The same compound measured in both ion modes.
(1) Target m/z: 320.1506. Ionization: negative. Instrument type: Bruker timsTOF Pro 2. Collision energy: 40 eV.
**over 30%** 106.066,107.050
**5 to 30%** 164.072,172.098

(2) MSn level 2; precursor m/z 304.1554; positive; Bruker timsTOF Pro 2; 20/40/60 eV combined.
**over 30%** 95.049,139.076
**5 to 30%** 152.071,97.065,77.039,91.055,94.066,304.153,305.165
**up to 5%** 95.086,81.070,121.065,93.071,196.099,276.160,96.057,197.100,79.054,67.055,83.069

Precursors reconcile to 321.1579 from 320.1506 as [M-H]-; 321.1587 from 304.1554 as [M+H-H2O]+.
So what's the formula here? C17H23NO5. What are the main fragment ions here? from the [M-H]- precursor, 172.098 C8H14NO3-, 164.072 C9H10NO2-, 107.050 C7H7O-, 106.066 C7H8N-. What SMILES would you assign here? Cc1ccccc1OCC(=O)NCC(C(=O)O)C1CCOCC1.
